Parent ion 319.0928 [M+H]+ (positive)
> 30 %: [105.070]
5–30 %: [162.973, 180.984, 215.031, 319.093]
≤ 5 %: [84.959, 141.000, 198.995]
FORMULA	C16H18N2OS2
FRAGMENTS	215.031 C8H11N2OS2+, 105.070 C8H9+
RDBE	9
SMILES	CC1Cc2nc(SC)n(CCc3ccccc3)c(=O)c2S1
INSTRUMENT	Orbitrap ID-X
COLLISION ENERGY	NCE 30%
